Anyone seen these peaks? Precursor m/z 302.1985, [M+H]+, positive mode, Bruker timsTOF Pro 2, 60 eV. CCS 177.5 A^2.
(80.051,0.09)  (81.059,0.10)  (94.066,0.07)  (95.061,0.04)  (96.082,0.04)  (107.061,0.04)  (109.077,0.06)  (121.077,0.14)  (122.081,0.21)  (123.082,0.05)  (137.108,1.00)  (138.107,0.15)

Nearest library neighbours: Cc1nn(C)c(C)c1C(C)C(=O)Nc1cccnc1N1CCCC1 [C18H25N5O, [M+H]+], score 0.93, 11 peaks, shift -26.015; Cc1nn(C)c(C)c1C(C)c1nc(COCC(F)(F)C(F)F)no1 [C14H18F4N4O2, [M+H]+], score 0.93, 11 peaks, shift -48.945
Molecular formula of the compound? C16H23N5O
What's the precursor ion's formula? C16H24N5O+
Double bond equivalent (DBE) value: 8
Contained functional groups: amide, pyridine, pyrazole
So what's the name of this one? N-[5-(dimethylamino)pyridin-2-yl]-2-(1,3,5-trimethyl-1H-pyrazol-4-yl)propanamide
Elucidated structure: Cc1nn(C)c(C)c1C(C)C(=O)Nc1ccc(N(C)C)cn1
